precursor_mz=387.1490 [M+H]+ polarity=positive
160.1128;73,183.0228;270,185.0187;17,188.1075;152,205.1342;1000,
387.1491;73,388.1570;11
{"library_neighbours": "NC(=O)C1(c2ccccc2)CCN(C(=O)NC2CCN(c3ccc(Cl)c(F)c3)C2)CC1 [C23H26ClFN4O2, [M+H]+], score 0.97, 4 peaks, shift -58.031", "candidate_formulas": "C10H24FN8O3PS (+0.9 ppm), C19H22N4O3S (+1.2 ppm), C14H20F2N8OS (-8.2 ppm), C23H24ClFO2 (-8.2 ppm), C16H32Cl2N2S2 (+8.6 ppm); 120 CHNOPSFCl formulas within 10 ppm", "formula": "C19H22N4O3S", "smiles": "NC(=O)C1(c2ccccc2)CCN(C(=O)Nc2nc3c(s2)COCC3)CC1", "instrument": "Bruker timsTOF Pro 2", "collision_energy": "20 eV", "ccs": "195.5"}
